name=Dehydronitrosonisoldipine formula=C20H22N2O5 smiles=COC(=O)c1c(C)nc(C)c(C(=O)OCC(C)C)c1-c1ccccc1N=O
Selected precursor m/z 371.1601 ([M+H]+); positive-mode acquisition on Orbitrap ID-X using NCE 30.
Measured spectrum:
| mass | I(rel) |
| ----- | ----- |
| 284.092 | 100 |
| 270.101 | 77 |
| 254.106 | 70 |
| 270.075 | 69 |
| 268.097 | 61 |
| 253.098 | 54 |
| 326.139 | 52 |
| 310.144 | 27 |
